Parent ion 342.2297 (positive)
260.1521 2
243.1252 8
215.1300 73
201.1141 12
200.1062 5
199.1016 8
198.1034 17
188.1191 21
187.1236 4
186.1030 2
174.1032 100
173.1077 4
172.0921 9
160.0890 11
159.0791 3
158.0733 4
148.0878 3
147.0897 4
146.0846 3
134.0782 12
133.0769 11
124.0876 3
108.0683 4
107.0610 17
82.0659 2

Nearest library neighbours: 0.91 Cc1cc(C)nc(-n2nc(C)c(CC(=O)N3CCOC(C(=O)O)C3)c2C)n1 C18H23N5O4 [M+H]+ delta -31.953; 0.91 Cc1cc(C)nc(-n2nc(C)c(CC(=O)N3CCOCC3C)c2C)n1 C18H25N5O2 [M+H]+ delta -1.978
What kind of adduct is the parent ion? [M+H]+
Formula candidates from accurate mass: C19H27N5O (+2.5 ppm), C18H32ClN3O (-2.8 ppm), C15H32FNO6 (+3.1 ppm), C13H29F2N5O3 (-4.2 ppm), C18H31NO5 (+6.4 ppm); 17 CHNOPSFCl formulas within 10 ppm
Provide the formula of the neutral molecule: C19H27N5O
Fragmentation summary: 215.1300 C12H15N4+; 198.1034 C12H12N3+; 188.1191 C11H14N3+; 174.1032 C10H12N3+; 107.0610 C6H7N2+
Write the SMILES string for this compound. CCC1(NC(=O)Cc2c(C)nn(-c3nc(C)cc(C)n3)c2C)CCC1
Instrument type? Bruker timsTOF Pro 2
Collision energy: 60 eV
Collision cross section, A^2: 192.3
